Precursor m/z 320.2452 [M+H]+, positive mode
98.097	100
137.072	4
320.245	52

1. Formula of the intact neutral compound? C17H29N5O
2. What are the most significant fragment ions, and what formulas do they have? 137.072 C7H9N2O+, 98.097 C6H12N+
3. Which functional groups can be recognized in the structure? methoxy; tertiary amine; piperidine; piperazine; pyrimidine
4. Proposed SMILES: COc1ncc(CN2CCN(C3CCCN(C)C3)CC2)c(C)n1
5. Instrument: Bruker timsTOF Pro 2
6. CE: 20 eV
7. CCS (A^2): 185.5
